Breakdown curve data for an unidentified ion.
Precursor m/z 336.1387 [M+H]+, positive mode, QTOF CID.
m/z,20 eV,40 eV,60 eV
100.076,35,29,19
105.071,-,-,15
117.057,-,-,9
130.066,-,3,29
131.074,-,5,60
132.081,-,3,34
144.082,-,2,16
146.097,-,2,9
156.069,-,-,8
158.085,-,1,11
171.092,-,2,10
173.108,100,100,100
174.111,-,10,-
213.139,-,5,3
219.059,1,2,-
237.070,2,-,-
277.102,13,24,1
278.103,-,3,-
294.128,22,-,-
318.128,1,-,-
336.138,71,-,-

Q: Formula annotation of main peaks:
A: 294.128 C14H20N3O2S+; 277.102 C14H17N2O2S+; 173.108 C11H13N2+; 158.085 C10H10N2+; 105.071 C8H9+; 100.076 C5H10NO+
Q: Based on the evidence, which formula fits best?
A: C16H21N3O3S
Q: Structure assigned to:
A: N-(3-{[1-(2,4-dimethylphenyl)-1H-imidazol-2-yl]sulfonyl}propyl)acetamide
Q: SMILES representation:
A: CC(=O)NCCCS(=O)(=O)c1nccn1-c1ccc(C)cc1C
